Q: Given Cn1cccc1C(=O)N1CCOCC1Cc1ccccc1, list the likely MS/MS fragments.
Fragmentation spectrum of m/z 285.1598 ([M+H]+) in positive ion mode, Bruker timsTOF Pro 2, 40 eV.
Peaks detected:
117.070 | 12 (C9H9+)
115.055 | 5 (C9H7+)
108.045 | 100 (C6H6NO+)
91.055 | 13 (C7H7+)
80.050 | 10 (C5H6N+)
CCS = 160.8
